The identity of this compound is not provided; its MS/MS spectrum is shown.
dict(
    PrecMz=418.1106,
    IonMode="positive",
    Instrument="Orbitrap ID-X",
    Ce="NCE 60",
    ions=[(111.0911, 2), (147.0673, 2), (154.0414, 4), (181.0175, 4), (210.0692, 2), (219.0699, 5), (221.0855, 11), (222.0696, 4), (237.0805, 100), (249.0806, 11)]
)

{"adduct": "[M+H]+", "neutral_mass": "417.1026", "formula": "C19H20ClN5O2S", "groups": "amide; aniline nitrogen; benzene ring; piperidine; thiazole; pyrimidine; aryl chloride", "smiles": "Cc1ccc(Cl)cc1NC(=O)Cn1cnc2nc(N3CCCCC3)sc2c1=O"}
